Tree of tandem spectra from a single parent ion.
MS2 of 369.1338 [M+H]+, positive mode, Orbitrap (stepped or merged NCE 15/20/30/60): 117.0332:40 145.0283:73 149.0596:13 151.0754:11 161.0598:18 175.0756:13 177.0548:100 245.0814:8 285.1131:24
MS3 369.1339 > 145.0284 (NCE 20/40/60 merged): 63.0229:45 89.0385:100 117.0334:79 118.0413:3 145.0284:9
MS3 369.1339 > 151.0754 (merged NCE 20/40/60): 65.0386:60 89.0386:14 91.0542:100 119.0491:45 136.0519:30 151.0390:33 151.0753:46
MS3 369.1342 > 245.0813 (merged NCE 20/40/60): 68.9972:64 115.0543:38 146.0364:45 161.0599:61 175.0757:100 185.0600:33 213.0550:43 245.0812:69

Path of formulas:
C21H21O6+ -(C12H16O4)-> C9H5O2+
C21H21O6+ -(C12H10O4)-> C9H11O2+
C21H21O6+ -(C7H8O2)-> C14H13O4+
- Anyone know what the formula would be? C21H20O6
- Compound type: Linear diarylheptanoids
- Structure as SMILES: COc1cc(C=CC(=O)CC(=O)C=Cc2ccc(O)c(OC)c2)ccc1O
- Which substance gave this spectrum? curcumin
- Reported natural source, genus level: Curcuma
